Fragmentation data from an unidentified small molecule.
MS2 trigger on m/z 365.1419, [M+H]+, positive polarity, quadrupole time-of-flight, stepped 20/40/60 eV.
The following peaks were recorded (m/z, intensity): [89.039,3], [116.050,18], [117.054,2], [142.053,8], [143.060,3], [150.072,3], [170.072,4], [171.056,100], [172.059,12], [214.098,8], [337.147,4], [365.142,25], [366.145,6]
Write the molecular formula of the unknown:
C20H17FN4O2
Compound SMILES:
c1ccc(N2CCN(C(=O)c3ccn(-c4ccccc4)n3)CC2=O)cc1F
